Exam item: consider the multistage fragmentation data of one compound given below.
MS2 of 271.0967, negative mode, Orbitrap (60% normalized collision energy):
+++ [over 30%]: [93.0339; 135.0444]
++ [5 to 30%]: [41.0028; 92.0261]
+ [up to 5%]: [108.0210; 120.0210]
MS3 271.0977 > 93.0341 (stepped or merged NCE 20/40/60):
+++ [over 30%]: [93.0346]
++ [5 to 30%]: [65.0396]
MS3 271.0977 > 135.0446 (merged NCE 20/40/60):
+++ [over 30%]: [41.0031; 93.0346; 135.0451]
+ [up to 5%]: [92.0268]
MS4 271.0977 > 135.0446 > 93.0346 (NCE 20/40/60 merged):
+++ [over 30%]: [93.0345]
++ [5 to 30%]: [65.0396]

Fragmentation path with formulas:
C16H15O4- -(C10H10O3)-> C6H5O-
C16H15O4- -(C8H8O2)-> C8H7O2- -(C2H2O)-> C6H5O-
Q: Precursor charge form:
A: [M-H]-
Q: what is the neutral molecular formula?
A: C16H16O4
Q: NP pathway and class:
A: Shikimates and Phenylpropanoids / Flavonoids
Q: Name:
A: Loureirin C
Q: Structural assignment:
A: COc1cc(O)ccc1CCC(=O)c1ccc(O)cc1
